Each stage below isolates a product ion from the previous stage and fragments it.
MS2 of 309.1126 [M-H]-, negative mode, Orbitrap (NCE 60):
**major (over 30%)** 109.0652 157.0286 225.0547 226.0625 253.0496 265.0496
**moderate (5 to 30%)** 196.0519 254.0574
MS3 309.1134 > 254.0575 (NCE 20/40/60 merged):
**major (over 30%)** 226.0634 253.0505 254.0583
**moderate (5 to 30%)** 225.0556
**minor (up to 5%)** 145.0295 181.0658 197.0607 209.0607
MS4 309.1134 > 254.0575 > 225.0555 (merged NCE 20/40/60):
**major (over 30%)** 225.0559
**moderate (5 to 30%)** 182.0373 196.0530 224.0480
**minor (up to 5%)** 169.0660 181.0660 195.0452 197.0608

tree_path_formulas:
C19H17O4- -(C4H7)-> C15H10O4- -(CHO)-> C14H9O3-
Question: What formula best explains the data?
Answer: C19H18O4
Question: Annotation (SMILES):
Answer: CC(C)=CCc1c(O)cc(-c2cc3ccc(O)cc3o2)cc1O
Question: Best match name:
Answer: Moracin C
Question: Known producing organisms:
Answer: Morus alba, Morus cathayana, among others
